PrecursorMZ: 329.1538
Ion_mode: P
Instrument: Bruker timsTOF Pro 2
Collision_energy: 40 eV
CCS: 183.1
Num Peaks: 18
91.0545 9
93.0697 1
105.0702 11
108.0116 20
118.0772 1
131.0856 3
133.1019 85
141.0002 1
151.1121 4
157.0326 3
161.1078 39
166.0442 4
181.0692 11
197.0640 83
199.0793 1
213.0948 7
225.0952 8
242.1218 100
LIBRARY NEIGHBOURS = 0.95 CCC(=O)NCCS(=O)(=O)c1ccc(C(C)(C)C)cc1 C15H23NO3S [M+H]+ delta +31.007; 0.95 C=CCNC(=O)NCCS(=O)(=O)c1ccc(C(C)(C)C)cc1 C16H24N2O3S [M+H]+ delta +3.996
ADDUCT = [M+H]+
FORMULA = C15H24N2O4S
FRAGMENTS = 242.1218 C12H20NO2S+, 225.0952 C12H17O2S+, 213.0948 C11H17O2S+, 197.0640 C10H13O2S+, 181.0692 C10H13OS+, 166.0442 C9H10OS+, 133.1019 C10H13+, 108.0116 C2H6NO2S+
SMILES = CC(C)(C)c1ccc(S(=O)(=O)CCNC(=O)NCCO)cc1
